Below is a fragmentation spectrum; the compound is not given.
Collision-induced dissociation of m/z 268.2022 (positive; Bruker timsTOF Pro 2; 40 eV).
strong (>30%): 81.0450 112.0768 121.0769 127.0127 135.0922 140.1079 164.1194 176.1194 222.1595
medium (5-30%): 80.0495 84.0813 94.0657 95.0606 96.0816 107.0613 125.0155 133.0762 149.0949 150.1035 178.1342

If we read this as [M+H]+, the neutral should be 268.2022 - 1.0073 = 267.1949 Da.
5 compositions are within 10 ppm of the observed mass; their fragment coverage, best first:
C14H25N3O2 +0.9 ppm, 84%
C7H22FN9O +6.7 ppm, 60%
C9H26ClN7 +4.1 ppm, 14%
C7H25N9S -1.6 ppm, 2%
Consensus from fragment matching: C14H25N3O2 (+0.9 ppm error, RDBE 4).
So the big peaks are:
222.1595 C12H20N3O+, loss of ethanol (C2H6O)
164.1194 C9H14N3+, loss of C5H12O2
140.1079 C8H14NO+, loss of C6H12N2O
135.0922 C8H11N2+, loss of C6H15NO2
81.0450 C4H5N2+, loss of C10H21NO2
Fragment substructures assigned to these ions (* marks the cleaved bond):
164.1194 *CN1CCCC(c2ccn[nH]2)C1
135.0922 *CCCC(C*)c1ccn[nH]1
81.0450 *C(*)c1ccn[nH]1
It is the C14H25N3O2 compound drawn as CCOC(CN1CCCC(c2ccn[nH]2)C1)OCC.
